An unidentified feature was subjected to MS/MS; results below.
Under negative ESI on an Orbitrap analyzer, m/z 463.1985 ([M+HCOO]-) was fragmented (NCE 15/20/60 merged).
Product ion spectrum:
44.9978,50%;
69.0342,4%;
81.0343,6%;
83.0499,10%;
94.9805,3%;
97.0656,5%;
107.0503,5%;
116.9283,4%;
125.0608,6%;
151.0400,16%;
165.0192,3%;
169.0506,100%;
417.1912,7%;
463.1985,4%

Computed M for [M+HCOO]-: 463.1985 - 44.9982 = 418.2003
Filtering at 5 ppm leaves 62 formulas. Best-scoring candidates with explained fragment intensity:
C18H27N8O2P +2.0 ppm, 98%
C19H29F3N4OS -2.7 ppm, 98%
C23H30O7 +2.7 ppm, 97%
Rather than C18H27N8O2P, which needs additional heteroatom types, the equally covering C23H30O7 is selected (+2.7 ppm, RDBE 9).
Identify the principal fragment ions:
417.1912 C23H29O7-, loss of formic acid from the adduct (CH2O2)
169.0506 C8H9O4-, loss of C16H22O5
151.0400 C8H7O3-, loss of C16H24O6
125.0608 C7H9O2-, loss of C17H22O7
83.0499 C5H7O-, loss of C19H24O8
81.0343 C5H5O-, loss of C19H26O8
44.9978 CHO2-, loss of C23H30O7
Substructure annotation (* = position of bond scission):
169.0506 *OC(=O)C=CC=CC(=O)C(C)O
151.0400 *C(=O)C=CC=CC(=O)C(C)O
125.0608 *C=CC=CC(=O)C(C)O
83.0499 *C=CC(=O)C(*)C
What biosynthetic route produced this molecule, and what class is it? Terpenoids / Sesquiterpenoids
It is (E,E)-6-carbonyl-7-hydroxy-2,4-octadienoic acid 6-strobilactone-B ester, C23H30O7; SMILES string CC(O)C(=O)C=CC=CC(=O)OC1C=C2COC(=O)C2(O)C2(C)CCCC(C)(C)C12.
